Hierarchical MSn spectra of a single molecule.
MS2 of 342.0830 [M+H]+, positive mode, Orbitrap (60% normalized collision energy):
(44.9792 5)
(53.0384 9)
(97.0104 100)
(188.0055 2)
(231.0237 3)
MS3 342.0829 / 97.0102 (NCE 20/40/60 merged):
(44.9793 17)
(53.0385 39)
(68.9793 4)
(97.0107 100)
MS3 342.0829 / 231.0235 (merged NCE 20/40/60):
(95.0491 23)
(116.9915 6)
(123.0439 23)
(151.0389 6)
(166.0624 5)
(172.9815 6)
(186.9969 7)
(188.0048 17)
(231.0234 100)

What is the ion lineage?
C15H20NO4S2+, minus C10H15NO4S gives C5H5S+
What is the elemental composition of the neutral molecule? C15H19NO4S2. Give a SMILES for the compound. c1(OCC)ccc(OCC)cc1S(=O)(=O)NCc1cccs1. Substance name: [(2,5-diethoxyphenyl)sulfonyl](2-thienylmethyl)amine.
